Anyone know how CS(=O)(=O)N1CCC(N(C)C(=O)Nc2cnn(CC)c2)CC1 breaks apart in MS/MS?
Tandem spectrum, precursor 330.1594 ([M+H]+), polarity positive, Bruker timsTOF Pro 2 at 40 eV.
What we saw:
138.067,1.00 = C6H8N3O+
110.036,0.29 = C4H4N3O+
162.059,0.15 = C6H12NO2S+
84.081,0.14 = C5H10N+
108.012,0.05 = C2H6NO2S+
193.101,0.02 = C7H17N2O2S+
Ion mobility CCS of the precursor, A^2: 175.6
